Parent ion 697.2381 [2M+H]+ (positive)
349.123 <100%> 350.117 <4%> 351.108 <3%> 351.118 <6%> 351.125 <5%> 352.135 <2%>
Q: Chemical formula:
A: C17H20N2O4S
Q: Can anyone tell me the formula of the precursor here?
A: C34H41N4O8S2+
Q: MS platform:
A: Bruker timsTOF Pro 2
Q: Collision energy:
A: 20 eV
Q: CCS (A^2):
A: 247.7
